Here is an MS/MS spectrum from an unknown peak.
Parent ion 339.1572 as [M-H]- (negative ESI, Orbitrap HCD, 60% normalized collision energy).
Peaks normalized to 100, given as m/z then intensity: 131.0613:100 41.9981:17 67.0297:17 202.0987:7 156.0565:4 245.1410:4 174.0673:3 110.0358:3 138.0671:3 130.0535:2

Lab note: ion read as [M-H]-, so M = 339.1572 + 1.0073 = 340.1645 Da.
Only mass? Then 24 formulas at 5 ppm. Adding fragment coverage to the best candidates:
C17H28N2OS2 +0.5 ppm, 88%
C17H20N6O2 -0.9 ppm, 100%
C12H21ClN10 +1.6 ppm, 89%
C16H24N2O6 +3.1 ppm, 92%
C14H21FN6O3 -4.2 ppm, 100%
Tie-break: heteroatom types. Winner C17H20N6O2 (-0.9 ppm, RDBE 11); runner-up C14H21FN6O3 needs more element kinds.
Interpretation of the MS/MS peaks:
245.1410 C13H17N4O-, loss of C4H2N2O
202.0987 C11H12N3O-, loss of C6H7N3O
156.0565 C9H6N3-, loss of C8H13N3O2
131.0613 C8H7N2-, loss of C9H12N4O2
67.0297 C3H3N2-, loss of C14H16N4O2
41.9981 CNO-, loss of C16H19N5O; cyanate
Putative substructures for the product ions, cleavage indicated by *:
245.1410 *NCCN(CC)C(=O)c1cc(C)cc2cn[nH]c12
202.0987 *N(CC)C(=O)c1cc(C)cc2cn[nH]c12
131.0613 *c1cc(C)cc2cn[nH]c12
67.0297 *c1ccn[nH]1
We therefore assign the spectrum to CCN(CCNC(=O)c1ccn[nH]1)C(=O)c1cc(C)cc2cn[nH]c12, a compound of formula C17H20N6O2.
